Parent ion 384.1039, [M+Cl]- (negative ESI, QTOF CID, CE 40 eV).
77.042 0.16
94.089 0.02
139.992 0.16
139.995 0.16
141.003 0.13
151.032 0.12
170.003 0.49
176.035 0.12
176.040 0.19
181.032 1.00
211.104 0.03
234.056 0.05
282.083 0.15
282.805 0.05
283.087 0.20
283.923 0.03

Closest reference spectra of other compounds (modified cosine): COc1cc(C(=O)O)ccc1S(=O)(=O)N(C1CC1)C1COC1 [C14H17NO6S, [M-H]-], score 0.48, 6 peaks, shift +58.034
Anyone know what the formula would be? C18H23NO4S
Identify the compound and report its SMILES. O=C(NCC1(C2(O)CCC2)CC1)C1CCS(=O)(=O)c2ccccc21
